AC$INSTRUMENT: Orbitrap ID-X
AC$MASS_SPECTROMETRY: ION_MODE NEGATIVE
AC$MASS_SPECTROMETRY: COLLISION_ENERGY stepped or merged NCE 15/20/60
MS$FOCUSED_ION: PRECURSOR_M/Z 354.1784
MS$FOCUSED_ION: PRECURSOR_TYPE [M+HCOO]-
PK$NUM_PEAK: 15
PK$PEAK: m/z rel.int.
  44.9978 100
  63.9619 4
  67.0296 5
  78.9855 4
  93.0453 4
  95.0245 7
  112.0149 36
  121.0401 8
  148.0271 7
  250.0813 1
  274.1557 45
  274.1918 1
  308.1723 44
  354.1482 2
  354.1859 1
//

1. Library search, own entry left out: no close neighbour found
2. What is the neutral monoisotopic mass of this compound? 309.1801
3. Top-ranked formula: C14H23N5O3
4. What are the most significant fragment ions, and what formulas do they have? 308.1723 C14H22N5O3-, 121.0401 C6H5N2O-, 112.0149 C3H2N3O2-, 95.0245 C4H3N2O-, 93.0453 C5H5N2-, 67.0296 C3H3N2-
5. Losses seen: CH2O2 (formic acid from the adduct) to 308.1723
6. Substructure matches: amide; tertiary amine; nitro; pyrrolidine; pyrazole
7. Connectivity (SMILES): CC(C)(CNC(=O)CCn1cc([N+](=O)[O-])cn1)N1CCCC1
